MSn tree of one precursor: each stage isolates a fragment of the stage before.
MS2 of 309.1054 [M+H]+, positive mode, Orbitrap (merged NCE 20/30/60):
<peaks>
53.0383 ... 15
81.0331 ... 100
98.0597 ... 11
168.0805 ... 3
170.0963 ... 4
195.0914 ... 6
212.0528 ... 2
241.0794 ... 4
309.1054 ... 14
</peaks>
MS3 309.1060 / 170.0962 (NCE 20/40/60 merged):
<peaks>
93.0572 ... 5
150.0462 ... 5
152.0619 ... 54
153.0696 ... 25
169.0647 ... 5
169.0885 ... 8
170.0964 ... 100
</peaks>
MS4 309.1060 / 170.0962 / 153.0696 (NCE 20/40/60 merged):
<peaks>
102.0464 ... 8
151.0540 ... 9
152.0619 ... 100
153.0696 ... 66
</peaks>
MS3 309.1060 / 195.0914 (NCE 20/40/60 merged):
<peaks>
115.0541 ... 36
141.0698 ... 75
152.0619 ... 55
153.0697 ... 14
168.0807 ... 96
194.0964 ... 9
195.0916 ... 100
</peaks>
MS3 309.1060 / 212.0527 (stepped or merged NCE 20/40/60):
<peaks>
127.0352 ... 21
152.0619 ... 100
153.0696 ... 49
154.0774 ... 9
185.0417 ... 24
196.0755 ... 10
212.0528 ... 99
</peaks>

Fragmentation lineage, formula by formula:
C18H17N2OS+, minus C6H5NOS gives C12H12N+, minus H3N gives C12H9+
C18H17N2OS+, minus C5H7NO gives C13H10NS+
Proposed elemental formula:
C18H16N2OS
Top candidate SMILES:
S=C(NCc1ccco1)Nc1ccc(-c2ccccc2)cc1
